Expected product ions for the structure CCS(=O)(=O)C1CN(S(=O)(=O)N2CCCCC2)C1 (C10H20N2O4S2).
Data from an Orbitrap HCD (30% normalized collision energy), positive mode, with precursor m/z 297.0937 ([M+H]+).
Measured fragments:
strong (>30%): 84.080 [C5H10N+] 148.042 [C5H10NO2S+]
medium (5-30%): 56.049 [C3H6N+] 177.069 [C6H13N2O2S+] 203.085 [C8H15N2O2S+] 297.094 [C10H21N2O4S2+]
weak (<5%): 42.034 [C2H4N+] 55.054 [C4H7+] 85.088 [C5H11N+] 98.096 120.011 [C3H6NO2S+] 166.053 212.005 [C5H10NO4S2+]
